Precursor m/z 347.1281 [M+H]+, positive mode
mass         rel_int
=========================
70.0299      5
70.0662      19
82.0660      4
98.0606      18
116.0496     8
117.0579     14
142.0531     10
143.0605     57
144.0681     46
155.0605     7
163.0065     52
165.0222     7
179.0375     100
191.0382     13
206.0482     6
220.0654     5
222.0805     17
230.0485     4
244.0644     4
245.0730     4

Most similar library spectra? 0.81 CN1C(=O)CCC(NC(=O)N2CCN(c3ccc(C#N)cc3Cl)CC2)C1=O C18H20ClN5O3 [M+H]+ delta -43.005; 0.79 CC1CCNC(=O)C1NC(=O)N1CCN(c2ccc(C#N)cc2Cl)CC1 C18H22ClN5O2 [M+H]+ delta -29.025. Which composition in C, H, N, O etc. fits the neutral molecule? C17H19ClN4O2. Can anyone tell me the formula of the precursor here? C17H20ClN4O2+. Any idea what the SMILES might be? N#Cc1ccc(N2CCN(C(=O)C3CCC(=O)NC3)CC2)c(Cl)c1. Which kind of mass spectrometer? Bruker timsTOF Pro 2. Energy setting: 60 eV. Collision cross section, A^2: 190.6.
